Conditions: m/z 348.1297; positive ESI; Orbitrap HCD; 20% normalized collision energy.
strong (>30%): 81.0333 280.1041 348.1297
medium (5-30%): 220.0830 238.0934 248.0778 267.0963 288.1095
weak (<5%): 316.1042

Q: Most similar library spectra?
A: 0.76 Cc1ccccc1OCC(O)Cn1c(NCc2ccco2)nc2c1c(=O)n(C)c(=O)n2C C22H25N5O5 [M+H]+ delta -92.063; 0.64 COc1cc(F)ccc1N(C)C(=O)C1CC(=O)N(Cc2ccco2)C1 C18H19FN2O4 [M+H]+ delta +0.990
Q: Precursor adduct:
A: [M+H]+
Q: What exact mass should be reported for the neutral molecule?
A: 347.1230
Q: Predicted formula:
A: C15H17N5O5
Q: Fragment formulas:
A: 280.1041 C11H14N5O4+, 220.0830 C9H10N5O2+, 81.0333 C5H5O+
Q: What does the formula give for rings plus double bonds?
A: 10
Q: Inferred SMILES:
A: COC(=O)Cn1c(NCc2ccco2)nc2c1c(=O)n(C)c(=O)n2C
